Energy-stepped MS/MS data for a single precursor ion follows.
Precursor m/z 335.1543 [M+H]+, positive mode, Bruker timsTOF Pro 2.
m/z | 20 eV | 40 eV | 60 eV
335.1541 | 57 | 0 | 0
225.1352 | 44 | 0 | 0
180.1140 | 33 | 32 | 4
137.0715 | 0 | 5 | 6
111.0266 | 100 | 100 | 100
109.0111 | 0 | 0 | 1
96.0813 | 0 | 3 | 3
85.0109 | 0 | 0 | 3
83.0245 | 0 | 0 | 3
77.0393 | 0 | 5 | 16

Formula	C16H22N4O2S
Smiles	Cc1noc(C2CCN(CC(=O)NC(C)c3cccs3)CC2)n1
Name	2-[4-(3-methyl-1,2,4-oxadiazol-5-yl)piperidin-1-yl]-N-[1-(thiophen-2-yl)ethyl]acetamide
